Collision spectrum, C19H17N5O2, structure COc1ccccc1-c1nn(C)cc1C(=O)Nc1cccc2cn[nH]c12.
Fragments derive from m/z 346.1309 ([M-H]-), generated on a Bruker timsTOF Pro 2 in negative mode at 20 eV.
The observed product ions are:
S (>30%) | 314.1058 [C18H12N5O-] 346.1312 [C19H16N5O2-]
M (5-30%) | 233.0826 312.0892 [C18H10N5O-]
